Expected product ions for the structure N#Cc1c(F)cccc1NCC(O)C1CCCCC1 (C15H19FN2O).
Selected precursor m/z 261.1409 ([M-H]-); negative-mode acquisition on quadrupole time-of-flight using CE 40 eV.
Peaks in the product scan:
mz <- c(100.019, 114.021, 115.030, 120.025, 135.036, 149.052)
intensity <- c(5, 3, 4, 100, 25, 6)
assignment <- c("C7H2N-", "C7H2N2-", "C7H3N2-", "C7H3FN-", "C7H4FN2-", "C8H6FN2-")
